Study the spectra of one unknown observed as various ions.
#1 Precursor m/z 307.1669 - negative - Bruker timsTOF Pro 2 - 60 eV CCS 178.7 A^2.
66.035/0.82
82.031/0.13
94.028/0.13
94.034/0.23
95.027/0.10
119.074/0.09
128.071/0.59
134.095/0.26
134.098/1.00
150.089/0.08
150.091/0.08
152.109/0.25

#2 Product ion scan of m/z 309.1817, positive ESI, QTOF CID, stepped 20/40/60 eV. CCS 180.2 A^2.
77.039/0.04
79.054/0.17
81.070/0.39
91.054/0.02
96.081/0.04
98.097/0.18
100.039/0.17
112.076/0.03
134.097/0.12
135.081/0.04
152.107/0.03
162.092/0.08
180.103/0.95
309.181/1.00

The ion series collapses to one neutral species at 308.1742 from 307.1669 as [M-H]-; 308.1744 from 309.1817 as [M+H]+.
Top-ranked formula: C16H24N2O4
Which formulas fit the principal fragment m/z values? from the [M-H]- precursor, 152.109 C9H14NO-; 134.098 C9H12N-; 128.071 C6H10NO2-; 82.031 C4H4NO-; 66.035 C4H4N-
Translate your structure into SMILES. CC1CN(C(=O)CCc2ncc(C(C)(C)C)o2)CC1C(=O)O
